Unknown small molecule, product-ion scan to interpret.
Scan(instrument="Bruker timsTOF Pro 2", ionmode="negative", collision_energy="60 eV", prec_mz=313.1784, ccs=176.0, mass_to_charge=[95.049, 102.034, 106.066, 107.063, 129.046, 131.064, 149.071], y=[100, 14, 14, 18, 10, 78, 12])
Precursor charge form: [M-H]-. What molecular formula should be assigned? C16H22N6O. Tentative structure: Cc1nc(CN2CCN(C(=O)c3ccccc3NC)CC2)n[nH]1.
